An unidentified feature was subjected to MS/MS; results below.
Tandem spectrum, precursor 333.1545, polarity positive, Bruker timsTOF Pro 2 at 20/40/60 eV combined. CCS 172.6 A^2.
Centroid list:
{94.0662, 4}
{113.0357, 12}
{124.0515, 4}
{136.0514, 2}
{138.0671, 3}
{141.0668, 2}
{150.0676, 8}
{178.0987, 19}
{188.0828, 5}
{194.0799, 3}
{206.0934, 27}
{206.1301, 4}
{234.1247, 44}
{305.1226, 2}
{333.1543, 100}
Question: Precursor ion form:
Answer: [M+H]+
Question: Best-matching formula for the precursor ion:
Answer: C14H20F3N4O2+
Question: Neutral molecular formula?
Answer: C14H19F3N4O2
Question: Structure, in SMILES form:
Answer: FC(F)(F)CNC(=O)C1CCCN(c2ccc(OCC)nn2)C1
